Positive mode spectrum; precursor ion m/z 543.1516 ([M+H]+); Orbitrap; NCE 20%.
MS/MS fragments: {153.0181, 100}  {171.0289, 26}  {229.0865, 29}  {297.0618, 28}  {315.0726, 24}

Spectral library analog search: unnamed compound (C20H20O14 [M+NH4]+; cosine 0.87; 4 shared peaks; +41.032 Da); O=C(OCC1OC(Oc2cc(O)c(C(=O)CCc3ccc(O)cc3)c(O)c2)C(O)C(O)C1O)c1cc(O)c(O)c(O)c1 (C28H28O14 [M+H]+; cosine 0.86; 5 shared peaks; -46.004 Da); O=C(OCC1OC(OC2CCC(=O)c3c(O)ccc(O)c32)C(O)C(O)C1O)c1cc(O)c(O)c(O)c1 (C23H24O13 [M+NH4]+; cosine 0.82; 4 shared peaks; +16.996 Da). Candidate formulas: C16H33F2N4O8PS2 (-0.4 ppm), C18H26ClF3N8O4S (+0.9 ppm), C12H28ClF5N8O6S (-3.3 ppm), C27H26O12 (+3.5 ppm), C26H28Cl2N6OS (+3.9 ppm); 323 CHNOPSFCl formulas within 5 ppm. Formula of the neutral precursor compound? C27H26O12. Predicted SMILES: O=C(OCC1OC(Oc2ccc(C=Cc3cc(O)cc(O)c3)cc2)C(O)C(O)C1O)c1cc(O)c(O)c(O)c1. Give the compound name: Resveratrol 4'-(6-galloylglucoside).
